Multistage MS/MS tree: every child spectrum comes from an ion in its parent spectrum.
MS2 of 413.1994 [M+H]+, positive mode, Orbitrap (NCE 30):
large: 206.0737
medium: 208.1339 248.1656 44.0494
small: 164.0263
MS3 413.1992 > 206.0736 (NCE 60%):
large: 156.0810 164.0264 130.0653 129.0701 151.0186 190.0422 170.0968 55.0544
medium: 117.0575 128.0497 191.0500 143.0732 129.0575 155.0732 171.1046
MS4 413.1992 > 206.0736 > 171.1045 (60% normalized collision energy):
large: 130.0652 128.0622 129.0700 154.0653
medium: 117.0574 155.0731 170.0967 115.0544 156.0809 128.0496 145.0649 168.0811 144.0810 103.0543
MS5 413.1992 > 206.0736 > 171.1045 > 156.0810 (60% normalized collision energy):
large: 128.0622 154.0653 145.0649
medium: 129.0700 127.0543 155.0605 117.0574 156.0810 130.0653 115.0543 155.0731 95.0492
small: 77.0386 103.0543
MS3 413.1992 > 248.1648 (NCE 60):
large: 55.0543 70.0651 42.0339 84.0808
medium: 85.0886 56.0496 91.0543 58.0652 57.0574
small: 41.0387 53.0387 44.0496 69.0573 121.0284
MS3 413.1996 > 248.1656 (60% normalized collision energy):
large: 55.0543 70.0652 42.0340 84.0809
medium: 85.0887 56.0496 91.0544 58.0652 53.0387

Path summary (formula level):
C24H30ClN2O2+ -(C12H17NO2)-> C12H13ClN+ -(Cl)-> C12H13N+ -(CH3)-> C11H10N+
C24H30ClN2O2+ -(C9H8ClN)-> C15H22NO2+
C24H30ClN2O2+ -(C9H8ClN)-> C15H22NO2+
Suggest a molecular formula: C24H29ClN2O2
Compound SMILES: CC(C)(Cc1c[nH]c2ccc(Cl)cc12)NCCOc1ccccc1OCC1CC1
